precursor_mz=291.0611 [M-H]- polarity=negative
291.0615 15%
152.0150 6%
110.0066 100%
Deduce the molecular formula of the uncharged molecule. C14H13FN2O2S
If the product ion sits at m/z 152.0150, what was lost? C7H9NS
Predicted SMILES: O=C(CCSc1ccccn1)Nc1ccc(O)cc1F
Identify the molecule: N-(2-fluoro-4-hydroxyphenyl)-3-(pyridin-2-ylsulfanyl)propanamide
Instrument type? Bruker timsTOF Pro 2
Collision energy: 20 eV
Collision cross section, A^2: 169.3
